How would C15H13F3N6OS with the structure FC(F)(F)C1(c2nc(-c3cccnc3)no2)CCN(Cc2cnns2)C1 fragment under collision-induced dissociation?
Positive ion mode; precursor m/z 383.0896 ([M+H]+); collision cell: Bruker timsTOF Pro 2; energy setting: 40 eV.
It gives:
MODERATE (5–30 %): [78.035 121.040 146.036 [C7H4N3O+] 150.053 [C6H7F3N+] 154.047 174.053 208.041 242.054 [C10H7F3N3O+] 256.070 [C11H9F3N3O+]]
MAJOR (> 30 %): [132.056 [C7H6N3+] 283.081 [C12H10F3N4O+] 297.096 [C13H12F3N4O+]]
CCS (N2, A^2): 177.5
